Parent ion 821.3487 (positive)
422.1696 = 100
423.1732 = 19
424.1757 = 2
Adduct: [2M+Na]+
Neutral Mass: 399.1794
Formula: C21H25N3O5
Fragments: 422.1696 C21H25N3NaO5+
Instrument: Bruker timsTOF Pro 2
Collision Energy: 40 eV
Ccs: 268.1
